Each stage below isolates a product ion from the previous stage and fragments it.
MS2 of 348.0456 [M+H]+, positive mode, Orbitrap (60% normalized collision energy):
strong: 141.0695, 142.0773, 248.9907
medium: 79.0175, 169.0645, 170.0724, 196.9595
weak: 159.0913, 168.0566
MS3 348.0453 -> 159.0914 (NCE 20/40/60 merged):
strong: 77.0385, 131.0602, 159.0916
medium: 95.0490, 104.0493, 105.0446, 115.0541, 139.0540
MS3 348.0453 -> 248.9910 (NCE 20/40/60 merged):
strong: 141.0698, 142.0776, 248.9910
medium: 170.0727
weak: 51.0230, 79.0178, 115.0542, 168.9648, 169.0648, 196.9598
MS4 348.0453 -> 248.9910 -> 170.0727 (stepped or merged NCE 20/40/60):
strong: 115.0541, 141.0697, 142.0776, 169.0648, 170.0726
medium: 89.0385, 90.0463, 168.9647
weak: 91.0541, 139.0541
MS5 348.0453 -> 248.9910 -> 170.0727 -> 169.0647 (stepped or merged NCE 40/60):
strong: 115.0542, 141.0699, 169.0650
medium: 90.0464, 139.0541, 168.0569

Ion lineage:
C14H15BrN5O+ -(C2H5N5)-> C12H10BrO+ -(Br)-> C12H10O+ -(H)-> C12H9O+
What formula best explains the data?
C14H14BrN5O
Structure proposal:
Cc1cc(-c2ccc(CNc3nnnn3C)o2)ccc1Br
Give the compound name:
N-{[5-(4-bromo-3-methylphenyl)furan-2-yl]methyl}-1-methyl-1H-tetrazol-5-amine
